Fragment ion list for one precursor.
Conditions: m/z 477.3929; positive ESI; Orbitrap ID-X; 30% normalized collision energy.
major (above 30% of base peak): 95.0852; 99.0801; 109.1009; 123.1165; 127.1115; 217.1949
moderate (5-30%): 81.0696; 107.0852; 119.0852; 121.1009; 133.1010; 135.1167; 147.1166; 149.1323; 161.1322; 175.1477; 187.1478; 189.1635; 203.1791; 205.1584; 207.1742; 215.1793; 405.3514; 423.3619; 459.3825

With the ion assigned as [M+H]+, the free molecule has mass 477.3929 - 1.0073 = 476.3856.
With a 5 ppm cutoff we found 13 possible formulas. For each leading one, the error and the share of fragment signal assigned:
C30H52O4 -2.0 ppm, 96%
C26H48N6O2 +3.7 ppm, 95%
C31H48N4 -4.8 ppm, 73%
Chosen: C30H52O4. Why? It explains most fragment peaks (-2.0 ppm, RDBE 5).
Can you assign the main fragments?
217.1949 C16H25+, loss of C14H28O4
203.1791 C15H23+, loss of C15H30O4
187.1478 C14H19+, loss of C16H34O4
127.1115 C8H15O+, loss of C22H38O3
123.1165 C9H15+, loss of C21H38O4
109.1009 C8H13+, loss of C22H40O4
99.0801 C6H11O+, loss of C24H42O3
95.0852 C7H11+, loss of C23H42O4
81.0696 C6H9+, loss of C24H44O4
Identified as Panaxatriol (C30H52O4); SMILES: CC1(C)CCCC(C)(C2CCC3(C)C2C(O)CC2C4(C)CCC(O)C(C)(C)C4C(O)CC23C)O1
Which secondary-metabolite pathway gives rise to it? Terpenoids; Triterpenoids
Source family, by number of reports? Araliaceae
